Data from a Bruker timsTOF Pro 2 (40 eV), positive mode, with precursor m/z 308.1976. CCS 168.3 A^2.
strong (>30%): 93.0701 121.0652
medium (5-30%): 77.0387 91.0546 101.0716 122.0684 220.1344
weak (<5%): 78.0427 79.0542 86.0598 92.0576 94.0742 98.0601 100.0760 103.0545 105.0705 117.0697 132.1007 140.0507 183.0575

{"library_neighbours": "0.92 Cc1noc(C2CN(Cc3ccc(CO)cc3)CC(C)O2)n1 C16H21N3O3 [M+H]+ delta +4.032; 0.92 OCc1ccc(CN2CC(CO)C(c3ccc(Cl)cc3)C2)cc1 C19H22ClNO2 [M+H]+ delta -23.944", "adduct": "[M+H]+", "formula": "C16H25N3O3", "diagnostic_ions": "91.0546 = benzyl/tropylium; 77.0387 = phenyl", "rdbe": "6", "smiles": "c1cc(CN2CCOC(CN(C)CC(N)=O)C2)ccc1CO"}
